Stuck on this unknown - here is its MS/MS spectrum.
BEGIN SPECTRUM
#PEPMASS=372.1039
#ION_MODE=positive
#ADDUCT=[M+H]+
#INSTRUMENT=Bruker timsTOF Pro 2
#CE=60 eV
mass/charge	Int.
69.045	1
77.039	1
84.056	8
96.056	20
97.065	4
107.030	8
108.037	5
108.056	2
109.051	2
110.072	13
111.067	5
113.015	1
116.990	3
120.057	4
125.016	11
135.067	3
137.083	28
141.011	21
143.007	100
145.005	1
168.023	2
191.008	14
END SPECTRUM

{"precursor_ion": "C15H17ClF2N5O2+", "fragments": "191.008 C8H6ClF2O+; 111.067 C4H7N4+; 84.056 C3H6N3+", "formula": "C15H16ClF2N5O2", "groups": "amide, secondary amine, benzene ring, aryl chloride", "smiles": "Cc1nnc2n1CC(C(=O)NCc1c(Cl)cccc1OC(F)F)NC2"}
